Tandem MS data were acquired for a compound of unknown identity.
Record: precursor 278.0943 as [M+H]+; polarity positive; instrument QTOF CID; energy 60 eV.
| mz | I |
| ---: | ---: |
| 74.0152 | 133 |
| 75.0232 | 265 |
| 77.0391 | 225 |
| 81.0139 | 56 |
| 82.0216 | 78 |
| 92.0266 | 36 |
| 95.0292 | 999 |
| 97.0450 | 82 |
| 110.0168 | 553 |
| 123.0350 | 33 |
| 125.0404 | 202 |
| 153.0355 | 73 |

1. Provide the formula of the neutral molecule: C13H12FN3O3
2. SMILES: COc1cc(C(=O)Nc2cc(C)[nH]c(=O)n2)ccc1F
